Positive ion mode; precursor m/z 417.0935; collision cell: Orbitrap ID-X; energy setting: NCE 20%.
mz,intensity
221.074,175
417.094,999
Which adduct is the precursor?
[M+H]+
Neutral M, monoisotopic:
416.0864
Candidate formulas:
C20H20N2O4S2 (-0.5 ppm), C13H25F4O4PS2 (-1.4 ppm), C11H21ClN6O7S (-4.5 ppm); 136 CHNOPSFCl formulas within 5 ppm
Which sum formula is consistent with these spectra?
C20H20N2O4S2
MS2 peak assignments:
221.074 C11H13N2OS+
Output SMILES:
COc1ccc(-c2nc(NC(=O)CS(=O)(=O)c3ccc(C)cc3)sc2C)cc1
